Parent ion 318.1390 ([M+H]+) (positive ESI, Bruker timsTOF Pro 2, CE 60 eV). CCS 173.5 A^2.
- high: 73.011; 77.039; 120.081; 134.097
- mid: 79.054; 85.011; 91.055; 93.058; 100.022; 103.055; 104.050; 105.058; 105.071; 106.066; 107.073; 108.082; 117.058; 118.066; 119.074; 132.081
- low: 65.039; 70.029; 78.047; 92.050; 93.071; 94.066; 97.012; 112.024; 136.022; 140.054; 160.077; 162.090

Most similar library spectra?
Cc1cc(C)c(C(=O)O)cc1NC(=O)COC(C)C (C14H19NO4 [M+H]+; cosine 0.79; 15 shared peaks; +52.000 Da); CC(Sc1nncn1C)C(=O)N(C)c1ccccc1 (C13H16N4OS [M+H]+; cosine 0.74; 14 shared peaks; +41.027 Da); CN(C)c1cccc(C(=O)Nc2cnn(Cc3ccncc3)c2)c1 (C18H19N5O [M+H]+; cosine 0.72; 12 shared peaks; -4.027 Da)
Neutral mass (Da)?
317.1310
Composition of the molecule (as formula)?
C15H19N5OS
Diagnostic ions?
77.039 = phenyl
SMILES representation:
CC(SCc1nnnn1C1CC1)C(=O)N(C)c1ccccc1
